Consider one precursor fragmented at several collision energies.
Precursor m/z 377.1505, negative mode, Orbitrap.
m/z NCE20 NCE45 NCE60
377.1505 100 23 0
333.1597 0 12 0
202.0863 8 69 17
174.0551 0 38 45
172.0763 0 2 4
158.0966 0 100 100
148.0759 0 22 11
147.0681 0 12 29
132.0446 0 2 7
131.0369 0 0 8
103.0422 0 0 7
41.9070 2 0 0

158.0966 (C11H12N-) becomes the base peak at high energy, while 377.1505 (C22H21N2O4-) holds that role at low energy.
{"adduct": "[M-H]-", "fragments": "333.1597 C21H21N2O2-, 202.0863 C12H12NO2-, 174.0551 C10H8NO2-, 158.0966 C11H12N-, 148.0759 C9H10NO-, 147.0681 C9H9NO-", "formula": "C22H22N2O4", "smiles": "CC(=O)Nc1ccc(CC(=O)N2CCCC3(C2)OC(=O)c2ccccc23)cc1"}
